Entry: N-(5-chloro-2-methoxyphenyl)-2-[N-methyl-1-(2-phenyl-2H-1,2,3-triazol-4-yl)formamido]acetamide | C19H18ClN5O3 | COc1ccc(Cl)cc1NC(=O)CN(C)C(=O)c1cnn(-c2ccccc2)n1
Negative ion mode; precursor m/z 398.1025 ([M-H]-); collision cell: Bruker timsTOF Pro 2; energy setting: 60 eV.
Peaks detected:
n m/e rel_int ion
1 167.986 100 C7H3ClNO2-
2 132.009 28 C7H2NO2-
3 92.050 13 C6H6N-
4 117.045 13
5 140.998 9
6 142.006 4 C6H5ClNO-
7 107.012 2
CCS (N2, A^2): 206.7
